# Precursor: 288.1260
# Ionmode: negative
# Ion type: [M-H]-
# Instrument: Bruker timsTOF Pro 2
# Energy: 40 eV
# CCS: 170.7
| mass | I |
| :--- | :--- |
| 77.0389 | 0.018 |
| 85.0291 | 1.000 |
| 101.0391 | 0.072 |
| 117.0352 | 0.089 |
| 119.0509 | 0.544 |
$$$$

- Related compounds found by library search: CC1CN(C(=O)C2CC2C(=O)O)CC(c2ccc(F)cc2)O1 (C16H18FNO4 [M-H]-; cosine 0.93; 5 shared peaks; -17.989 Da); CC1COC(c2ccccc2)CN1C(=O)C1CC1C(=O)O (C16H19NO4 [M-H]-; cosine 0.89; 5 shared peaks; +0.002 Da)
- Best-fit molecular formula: C16H19NO4
- Give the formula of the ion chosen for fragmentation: C16H18NO4-
- Key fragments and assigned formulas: 119.0509 C8H7O-, 117.0352 C8H5O-, 101.0391 C8H5-, 85.0291 C4H5O2-
- Assigned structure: CC1CN(C(=O)C2(C(=O)O)CC2)CC(c2ccccc2)O1
